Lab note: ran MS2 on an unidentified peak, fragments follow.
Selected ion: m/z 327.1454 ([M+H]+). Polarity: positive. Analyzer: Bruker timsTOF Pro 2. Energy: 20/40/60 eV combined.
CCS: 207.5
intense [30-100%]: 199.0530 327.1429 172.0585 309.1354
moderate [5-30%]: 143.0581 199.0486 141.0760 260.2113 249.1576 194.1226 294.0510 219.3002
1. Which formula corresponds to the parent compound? C17H18N4O3
2. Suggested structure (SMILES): C1(NC(=O)c2cccc(Oc3cnccn3)c2)CCC(=O)NC1C
